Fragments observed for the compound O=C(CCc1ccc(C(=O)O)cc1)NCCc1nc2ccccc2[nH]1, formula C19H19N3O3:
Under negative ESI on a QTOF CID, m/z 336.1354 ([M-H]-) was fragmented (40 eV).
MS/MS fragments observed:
130.0550;7
131.0617;82
143.0618;7
148.0766;3
160.0881;100
CCS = 175.8
